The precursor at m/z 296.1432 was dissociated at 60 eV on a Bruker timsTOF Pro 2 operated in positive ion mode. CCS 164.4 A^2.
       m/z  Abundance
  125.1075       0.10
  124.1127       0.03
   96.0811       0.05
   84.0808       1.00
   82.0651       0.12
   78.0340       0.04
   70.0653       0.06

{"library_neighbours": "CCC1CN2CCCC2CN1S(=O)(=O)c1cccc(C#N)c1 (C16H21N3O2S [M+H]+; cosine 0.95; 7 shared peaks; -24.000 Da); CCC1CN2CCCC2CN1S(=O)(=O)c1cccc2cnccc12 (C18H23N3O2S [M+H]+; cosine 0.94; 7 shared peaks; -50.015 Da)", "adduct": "[M+H]+", "formula": "C14H21N3O2S", "fragments": "125.1075 C7H13N2+, 84.0808 C5H10N+, 82.0651 C5H8N+", "groups": "tertiary amine, sulfonamide, pyridine, piperazine, pyrrolidine", "smiles": "CCC1CN2CCCC2CN1S(=O)(=O)c1cccnc1"}
